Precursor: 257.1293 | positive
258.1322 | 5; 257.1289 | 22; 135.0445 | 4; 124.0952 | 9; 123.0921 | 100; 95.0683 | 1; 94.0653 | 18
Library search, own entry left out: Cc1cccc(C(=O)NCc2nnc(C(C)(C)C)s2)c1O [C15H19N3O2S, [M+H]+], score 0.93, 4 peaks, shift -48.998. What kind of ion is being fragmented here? [M+H]+. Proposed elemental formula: C15H16N2O2. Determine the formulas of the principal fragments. 135.0445 C8H7O2+, 123.0921 C7H11N2+, 94.0653 C6H8N+. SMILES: Cc1ccc(O)c(C(=O)N(C)Cc2cccnc2)c1. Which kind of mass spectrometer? Bruker timsTOF Pro 2. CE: 20 eV. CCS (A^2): 163.8.
